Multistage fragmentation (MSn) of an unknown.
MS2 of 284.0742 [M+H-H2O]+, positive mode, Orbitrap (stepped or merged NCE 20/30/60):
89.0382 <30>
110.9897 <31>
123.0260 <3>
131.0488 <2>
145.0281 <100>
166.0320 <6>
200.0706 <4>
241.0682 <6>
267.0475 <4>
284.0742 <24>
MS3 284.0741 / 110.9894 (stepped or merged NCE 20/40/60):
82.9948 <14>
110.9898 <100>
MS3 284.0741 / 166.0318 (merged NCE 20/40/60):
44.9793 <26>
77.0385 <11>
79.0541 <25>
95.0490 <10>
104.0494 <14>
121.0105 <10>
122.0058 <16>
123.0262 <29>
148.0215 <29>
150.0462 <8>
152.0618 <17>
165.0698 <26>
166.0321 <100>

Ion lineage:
C16H14NO2S+, minus C11H11NO gives C5H3OS+
C16H14NO2S+, minus C8H6O gives C8H8NOS+
{"formula": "C16H15NO3S", "smiles": "CC(O)(CNC(=O)c1cc2ccccc2o1)c1cccs1"}
